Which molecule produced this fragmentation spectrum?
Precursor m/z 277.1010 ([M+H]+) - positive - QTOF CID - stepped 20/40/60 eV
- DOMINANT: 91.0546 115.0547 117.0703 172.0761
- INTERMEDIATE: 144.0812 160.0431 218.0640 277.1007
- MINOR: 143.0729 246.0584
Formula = C14H16N2O2S
Groups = amide, thioether, benzene ring
Smiles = CNC(=O)CSCc1coc(-c2ccc(C)cc2)n1
Name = N-methyl-2-({[2-(4-methylphenyl)-1,3-oxazol-4-yl]methyl}sulfanyl)acetamide
